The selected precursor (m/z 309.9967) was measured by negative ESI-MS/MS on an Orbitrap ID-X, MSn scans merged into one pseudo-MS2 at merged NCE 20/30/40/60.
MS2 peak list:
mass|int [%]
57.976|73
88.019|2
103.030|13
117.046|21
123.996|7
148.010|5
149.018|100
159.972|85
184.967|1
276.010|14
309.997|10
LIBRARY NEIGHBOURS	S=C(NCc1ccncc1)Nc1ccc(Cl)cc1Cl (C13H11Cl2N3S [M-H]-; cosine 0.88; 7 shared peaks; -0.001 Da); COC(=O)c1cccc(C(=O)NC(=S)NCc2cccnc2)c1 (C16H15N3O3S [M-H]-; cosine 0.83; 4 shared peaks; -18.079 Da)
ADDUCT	[M-H]-
FORMULA	C13H11Cl2N3S
FRAGMENTS	276.010 C13H8Cl2N3-, 159.972 C6H4Cl2N-, 149.018 C7H5N2S-, 117.046 C7H5N2-, 57.976 CNS-
SMILES	c1ccncc1CN=C(S)Nc1ccc(Cl)c(Cl)c1
